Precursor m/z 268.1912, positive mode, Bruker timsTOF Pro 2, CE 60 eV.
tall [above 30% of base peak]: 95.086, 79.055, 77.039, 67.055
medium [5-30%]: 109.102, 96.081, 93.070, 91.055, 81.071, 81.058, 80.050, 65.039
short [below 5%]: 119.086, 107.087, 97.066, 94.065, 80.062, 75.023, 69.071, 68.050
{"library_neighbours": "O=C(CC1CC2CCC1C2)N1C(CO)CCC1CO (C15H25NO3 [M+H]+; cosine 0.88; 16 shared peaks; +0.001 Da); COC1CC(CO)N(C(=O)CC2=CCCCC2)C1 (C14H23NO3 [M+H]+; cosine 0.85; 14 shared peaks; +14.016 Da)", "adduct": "[M+H]+", "neutral_mass": "267.1834", "formula": "C15H25NO3", "fragments": "109.102 C8H13+; 95.086 C7H11+; 93.070 C7H9+; 91.055 C7H7+; 81.071 C6H9+; 79.055 C6H7+; 77.039 C6H5+; 67.055 C5H7+", "smiles": "O=C(CC1CC2CCC1C2)NC1CC(CO)(CO)C1"}
